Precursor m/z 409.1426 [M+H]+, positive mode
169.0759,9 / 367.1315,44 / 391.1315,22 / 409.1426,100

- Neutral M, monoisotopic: 408.1353
- State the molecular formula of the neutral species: C22H21ClN4O2
- Formula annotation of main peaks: 391.1315 C22H20ClN4O+; 367.1315 C20H20ClN4O+; 169.0759 C11H9N2+
- Substructures: amide, aniline nitrogen, benzene ring, pyridine, piperazine, aryl chloride
- SMILES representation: CC(=O)Nc1cccc2c(C(=O)N3CCN(c4ccccc4Cl)CC3)ccnc12
- What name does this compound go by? N-{4-[4-(2-CHLOROPHENYL)PIPERAZINE-1-CARBONYL]QUINOLIN-8-YL}ACETAMIDE
- Instrument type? Orbitrap ID-X
- CE: NCE 20%
